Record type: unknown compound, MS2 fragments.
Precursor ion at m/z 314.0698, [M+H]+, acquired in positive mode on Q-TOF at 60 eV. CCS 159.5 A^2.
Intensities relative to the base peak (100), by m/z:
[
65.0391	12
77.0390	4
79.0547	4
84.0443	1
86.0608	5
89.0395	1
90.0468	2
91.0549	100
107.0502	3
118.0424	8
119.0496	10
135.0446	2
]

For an [M+H]+ ion, the uncharged species has mass 314.0698 - 1.0073 = 313.0625 Da.
Tolerance 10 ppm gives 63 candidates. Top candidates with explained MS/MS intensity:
C11H9F2N5O4 +0.8 ppm, 100%
C13H15NO6S +1.6 ppm, 100%
C16H12ClN3O2 +2.3 ppm, 100%
C14H11N5O2S -2.6 ppm, 100%
Fragments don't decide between C13H15NO6S and C11H9F2N5O4 here. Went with C13H15NO6S (+1.6 ppm, RDBE 7).
Can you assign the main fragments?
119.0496 C8H7O+, loss of C5H9NO5S
118.0424 C8H6O+, loss of C5H10NO5S
107.0502 C7H7O+, loss of C6H9NO5S
91.0549 C7H7+, loss of C6H9NO6S; benzyl/tropylium
86.0608 C4H8NO+, loss of C9H8O5S
79.0547 C6H7+, loss of C7H9NO6S
77.0390 C6H5+, loss of C7H11NO6S; phenyl
65.0391 C5H5+, loss of C8H11NO6S
Product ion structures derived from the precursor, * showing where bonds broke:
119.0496 *c1cccc2c1OCC2
118.0424 *c1cccc2c1OCC2
86.0608 *C1CN(*)CCO1
So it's O=C(O)C1CN(S(=O)(=O)c2cccc3c2OCC3)CCO1, which fits C13H15NO6S.
